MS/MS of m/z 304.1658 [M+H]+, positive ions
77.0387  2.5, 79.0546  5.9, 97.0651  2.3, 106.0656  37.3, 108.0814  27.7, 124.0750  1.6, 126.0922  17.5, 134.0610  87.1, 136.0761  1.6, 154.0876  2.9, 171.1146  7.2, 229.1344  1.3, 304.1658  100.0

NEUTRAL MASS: 303.1583
FORMULA: C16H21N3O3
FRAGMENTS: 171.1146 C8H15N2O2+; 134.0610 C8H8NO+; 126.0922 C7H12NO+; 108.0814 C7H10N+; 106.0656 C7H8N+; 79.0546 C6H7+
SMILES: C1C2COCCC2(C(N)=O)CN1C(=O)c1c(C)cncc1C
INSTRUMENT: Bruker timsTOF Pro 2
COLLISION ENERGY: 40 eV
CCS: 172.1
